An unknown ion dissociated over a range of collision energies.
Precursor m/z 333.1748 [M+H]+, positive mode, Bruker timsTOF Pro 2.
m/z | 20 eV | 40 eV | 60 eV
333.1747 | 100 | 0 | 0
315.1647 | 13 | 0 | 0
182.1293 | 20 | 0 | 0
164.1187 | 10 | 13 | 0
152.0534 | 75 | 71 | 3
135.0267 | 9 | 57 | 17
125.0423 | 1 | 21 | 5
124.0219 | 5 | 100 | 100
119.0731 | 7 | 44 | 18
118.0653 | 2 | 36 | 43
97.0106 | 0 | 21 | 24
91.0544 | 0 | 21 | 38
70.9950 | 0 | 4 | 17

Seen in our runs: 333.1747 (C17H25N4OS+) tops the low-energy scan, 124.0219 (C6H6NS+) tops the high-energy scan.
Question: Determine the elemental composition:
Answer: C17H24N4OS
Question: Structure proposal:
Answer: CCn1ccnc1C1OCCC1NCc1cnc(C2CCC2)s1
